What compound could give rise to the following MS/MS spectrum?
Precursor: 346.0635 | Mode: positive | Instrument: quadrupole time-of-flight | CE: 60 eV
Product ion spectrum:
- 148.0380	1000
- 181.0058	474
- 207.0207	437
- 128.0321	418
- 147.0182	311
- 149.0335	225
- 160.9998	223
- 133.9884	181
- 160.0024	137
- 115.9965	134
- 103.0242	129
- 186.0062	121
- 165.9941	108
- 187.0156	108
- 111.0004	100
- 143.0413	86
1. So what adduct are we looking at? [M+H]+
2. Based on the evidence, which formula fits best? C14H11F4N3OS
3. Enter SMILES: CC(Sc1nccc(C(F)(F)F)n1)C(=O)Nc1ccccc1F
